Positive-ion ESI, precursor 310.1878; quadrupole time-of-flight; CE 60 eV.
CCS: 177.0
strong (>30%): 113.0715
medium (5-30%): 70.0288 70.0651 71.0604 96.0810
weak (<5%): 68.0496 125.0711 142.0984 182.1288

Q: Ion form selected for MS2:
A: [M+H]+
Q: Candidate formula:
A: C14H23N5O3
Q: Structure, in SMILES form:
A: CCn1cc(OC2CN(CCN3CCNC3=O)CC2O)cn1
